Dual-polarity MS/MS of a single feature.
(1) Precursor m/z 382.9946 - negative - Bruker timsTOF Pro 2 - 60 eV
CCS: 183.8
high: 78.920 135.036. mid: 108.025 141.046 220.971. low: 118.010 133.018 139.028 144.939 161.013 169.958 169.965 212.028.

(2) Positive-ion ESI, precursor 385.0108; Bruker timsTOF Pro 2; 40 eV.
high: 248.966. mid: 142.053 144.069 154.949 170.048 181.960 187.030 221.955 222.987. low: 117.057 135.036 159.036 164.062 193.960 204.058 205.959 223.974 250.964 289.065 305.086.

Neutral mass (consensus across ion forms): 384.0019 from 382.9946 as [M-H]-, 384.0035 from 385.0108 as [M+H]+
{"formula": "C17H10BrFN4O", "fragments": "from the [M+H]+ precursor, 248.966 C10H6BrN2O+, 187.030 C10H4FN2O+, 170.048 C10H6N2O+, 154.949 C6H4Br+, 142.053 C9H6N2+", "smiles": "N#Cc1cc(F)ccc1NC(=O)c1cnn(-c2cccc(Br)c2)c1"}
